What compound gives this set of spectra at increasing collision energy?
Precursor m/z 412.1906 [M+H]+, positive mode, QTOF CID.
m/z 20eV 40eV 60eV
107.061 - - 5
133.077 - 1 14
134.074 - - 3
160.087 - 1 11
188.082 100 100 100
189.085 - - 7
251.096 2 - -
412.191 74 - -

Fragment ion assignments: 188.082 C10H10N3O+; 160.087 C9H10N3+. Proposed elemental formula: C22H26ClN5O. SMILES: Cc1cc(C)n2nc(C)c(C(=O)NCC3CCN(c4cc(Cl)ccc4C)C3)c2n1. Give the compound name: N-{[1-(5-chloro-2-methylphenyl)pyrrolidin-3-yl]methyl}-2,5,7-trimethylpyrazolo[1,5-a]pyrimidine-3-carboxamide.
